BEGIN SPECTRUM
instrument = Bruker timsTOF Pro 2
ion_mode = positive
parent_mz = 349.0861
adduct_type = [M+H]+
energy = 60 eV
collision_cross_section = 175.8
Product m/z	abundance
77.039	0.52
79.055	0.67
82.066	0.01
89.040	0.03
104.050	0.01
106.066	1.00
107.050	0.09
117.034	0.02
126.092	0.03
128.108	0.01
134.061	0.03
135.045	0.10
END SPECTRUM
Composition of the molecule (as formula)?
C16H16N2O5S
Which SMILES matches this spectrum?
O=S(=O)(NC(C(N)=O)c1ccccc1)c1cccc(C(=O)O)c1C
Name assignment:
3-{[carbamoyl(phenyl)methyl]sulfamoyl}-2-methylbenzoic acid
